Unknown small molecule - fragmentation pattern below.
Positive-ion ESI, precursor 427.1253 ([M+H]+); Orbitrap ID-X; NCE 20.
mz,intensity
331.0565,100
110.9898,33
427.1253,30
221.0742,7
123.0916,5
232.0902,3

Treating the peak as [M+H]+ leaves a neutral of 427.1253 - 1.0073 = 426.1180 Da.
Only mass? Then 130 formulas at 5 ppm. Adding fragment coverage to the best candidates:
C11H20F2N10O2S2 0.0 ppm, 100%
C13H18N10O5S -0.5 ppm, 100%
C21H22N4O2S2 -0.9 ppm, 100%
C16H23ClN8S2 +1.1 ppm, 100%
Spectrum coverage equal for C21H22N4O2S2 and C13H18N10O5S. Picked C21H22N4O2S2, -0.9 ppm, RDBE 13.
Fragments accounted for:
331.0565 C16H15N2O2S2+, loss of C5H8N2
232.0902 C12H14N3S+, loss of C9H9NO2S
221.0742 C11H13N2OS+, loss of C10H10N2OS
123.0916 C7H11N2+, loss of C14H12N2O2S2
110.9898 C5H3OS+, loss of C16H20N4OS
Parts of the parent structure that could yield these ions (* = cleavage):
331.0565 *CCN(C(=O)c1cccs1)c1nc2c(OCC)cccc2s1
221.0742 *CCN(*)c1nc2c(OCC)cccc2s1
123.0916 *CCn1nc(C)cc1C
110.9898 *C(=O)c1cccs1
These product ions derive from CCOc1cccc2sc(N(CCn3nc(C)cc3C)C(=O)c3cccs3)nc12, molecular formula C21H22N4O2S2.
